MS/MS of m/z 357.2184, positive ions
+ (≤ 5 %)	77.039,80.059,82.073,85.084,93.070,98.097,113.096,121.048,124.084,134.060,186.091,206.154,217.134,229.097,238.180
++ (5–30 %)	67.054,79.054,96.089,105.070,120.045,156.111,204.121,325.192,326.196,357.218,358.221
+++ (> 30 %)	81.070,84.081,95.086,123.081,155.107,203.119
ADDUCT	[M+H]+
CANDIDATE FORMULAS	C11H29FN8O2S (-2.0 ppm), C21H28N2O3 (+3.2 ppm), C18H30ClFN4 (-8.9 ppm); 41 CHNOPSFCl formulas within 10 ppm
FORMULA	C21H28N2O3
FRAGMENTS	203.119 C12H15N2O+, 155.107 C9H15O2+, 95.086 C7H11+, 84.081 C5H10N+, 81.070 C6H9+
SMILES	COC1CCCC(CC(=O)N2CCCCC2c2nc3ccccc3o2)C1
INSTRUMENT	Bruker timsTOF Pro 2
COLLISION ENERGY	20/40/60 eV combined
CCS	189.5
